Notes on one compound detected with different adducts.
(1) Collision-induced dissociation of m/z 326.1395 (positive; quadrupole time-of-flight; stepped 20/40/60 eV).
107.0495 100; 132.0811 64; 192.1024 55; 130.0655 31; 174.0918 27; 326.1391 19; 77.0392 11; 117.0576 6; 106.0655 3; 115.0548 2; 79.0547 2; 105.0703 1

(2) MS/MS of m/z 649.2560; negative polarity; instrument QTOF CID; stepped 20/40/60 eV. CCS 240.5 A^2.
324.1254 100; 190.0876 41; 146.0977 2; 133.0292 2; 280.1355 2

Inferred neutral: 325.1322 from 326.1395 as [M+H]+; 325.1316 from 649.2560 as [2M-H]-
Formula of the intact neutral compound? C19H19NO4
Which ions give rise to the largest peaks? from the [M+H]+ precursor, 192.1024 C11H14NO2+, 174.0918 C11H12NO+, 132.0811 C9H10N+, 130.0655 C9H8N+, 107.0495 C7H7O+
Connectivity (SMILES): O=C(O)CC1CCN(C(=O)Cc2ccc(O)cc2)c2ccccc21
